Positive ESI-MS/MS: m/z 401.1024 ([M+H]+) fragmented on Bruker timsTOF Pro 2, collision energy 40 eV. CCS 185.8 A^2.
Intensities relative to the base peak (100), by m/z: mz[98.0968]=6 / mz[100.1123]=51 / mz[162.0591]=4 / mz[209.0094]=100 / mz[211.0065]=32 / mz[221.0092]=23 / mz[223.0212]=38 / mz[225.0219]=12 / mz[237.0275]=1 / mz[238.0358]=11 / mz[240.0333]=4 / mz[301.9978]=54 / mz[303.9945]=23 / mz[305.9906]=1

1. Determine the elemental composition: C14H20ClF3N4O2S
2. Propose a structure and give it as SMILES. O=S(=O)(NCCNc1ncc(C(F)(F)F)cc1Cl)N1CCCCCC1
